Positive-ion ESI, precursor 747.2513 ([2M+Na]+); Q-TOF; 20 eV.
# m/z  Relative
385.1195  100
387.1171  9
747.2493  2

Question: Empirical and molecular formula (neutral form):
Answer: C18H22N2O4S
Question: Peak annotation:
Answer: 385.1195 C18H22N2NaO4S+
